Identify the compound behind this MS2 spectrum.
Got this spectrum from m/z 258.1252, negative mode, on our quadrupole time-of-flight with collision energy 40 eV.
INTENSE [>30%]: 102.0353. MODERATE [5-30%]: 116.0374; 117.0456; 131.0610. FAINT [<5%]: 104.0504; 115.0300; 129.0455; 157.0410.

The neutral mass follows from [M-H]- as 258.1252 + 1.0073 = 259.1325 Da.
Of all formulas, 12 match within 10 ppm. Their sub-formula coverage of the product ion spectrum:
C7H17N9S -1.1 ppm, 90%
C14H17N3O2 +1.5 ppm, 100%
C11H18FN3O3 -2.9 ppm, 81%
C9H17F4N3O +6.6 ppm, 80%
C7H14FN9O +7.5 ppm, 98%
Most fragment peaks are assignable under C14H17N3O2, so it is kept (+1.5 ppm, RDBE 8).
Fragment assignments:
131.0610 C8H7N2-, loss of C6H9NO2
117.0456 C7H5N2-, loss of C7H11NO2
116.0374 C7H4N2-, loss of C7H12NO2
102.0353 C7H4N-, loss of C7H12N2O2
Pieces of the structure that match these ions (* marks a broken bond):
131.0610 *CNc1ccc(C#N)cc1
117.0456 *Nc1ccc(C#N)cc1
116.0374 *Nc1ccc(C#N)cc1
102.0353 *c1ccc(C#N)cc1
Match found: C14H17N3O2 / N#Cc1ccc(NCC(=O)NC2CCOCC2)cc1
